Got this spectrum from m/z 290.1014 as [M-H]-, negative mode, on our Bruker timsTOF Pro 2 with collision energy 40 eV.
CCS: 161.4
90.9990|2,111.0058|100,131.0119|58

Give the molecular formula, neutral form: C13H16F3NO3. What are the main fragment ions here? 131.0119 C6H2F3-. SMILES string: COCC(C)(CCO)NC(=O)c1cc(F)c(F)cc1F.
